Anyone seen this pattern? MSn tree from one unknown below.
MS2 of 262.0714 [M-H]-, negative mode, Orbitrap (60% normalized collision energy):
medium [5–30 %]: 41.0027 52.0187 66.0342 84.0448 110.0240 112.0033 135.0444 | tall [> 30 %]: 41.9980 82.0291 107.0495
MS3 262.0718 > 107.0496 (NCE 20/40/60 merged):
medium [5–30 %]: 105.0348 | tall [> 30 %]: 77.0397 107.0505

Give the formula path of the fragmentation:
C13H12NO5- -(C6H5NO4)-> C7H7O-
1. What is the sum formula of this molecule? C13H13NO5
2. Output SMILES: O=C(O)C1CCC(=O)N1C(=O)OCc1ccccc1
